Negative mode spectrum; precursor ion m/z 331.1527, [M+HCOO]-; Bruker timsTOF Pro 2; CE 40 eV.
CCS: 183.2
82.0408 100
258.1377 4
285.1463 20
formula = C14H18N6O
fragments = 285.1463 C14H17N6O-; 258.1377 C13H16N5O-; 82.0408 C3H4N3-
smiles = O=C(Nc1cn[nH]c1)NC1CCN(c2ccccn2)CC1
